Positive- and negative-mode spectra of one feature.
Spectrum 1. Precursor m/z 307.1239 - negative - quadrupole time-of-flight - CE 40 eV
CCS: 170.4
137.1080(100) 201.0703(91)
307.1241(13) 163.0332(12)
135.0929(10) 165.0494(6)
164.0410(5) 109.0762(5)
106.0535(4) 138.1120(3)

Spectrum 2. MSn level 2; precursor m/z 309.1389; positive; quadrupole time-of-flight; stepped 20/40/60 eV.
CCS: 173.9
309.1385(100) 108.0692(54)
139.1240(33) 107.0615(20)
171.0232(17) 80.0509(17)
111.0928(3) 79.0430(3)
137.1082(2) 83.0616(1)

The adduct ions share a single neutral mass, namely 308.1312 from 307.1239 as [M-H]-, 308.1316 from 309.1389 as [M+H]+.
Question: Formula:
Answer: C14H20N4O2S
Question: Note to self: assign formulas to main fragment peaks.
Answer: from the [M-H]- precursor, 201.0703 C8H13N2O2S-, 165.0494 C8H9N2S-, 163.0332 C8H7N2S-, 137.1080 C8H13N2-, 135.0929 C8H11N2-
Question: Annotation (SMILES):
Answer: CCc1nn(C)c(CC)c1S(=O)(=O)Nc1cnccc1C
Question: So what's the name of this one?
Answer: 3,5-diethyl-1-methyl-N-(4-methylpyridin-3-yl)-1H-pyrazole-4-sulfonamide
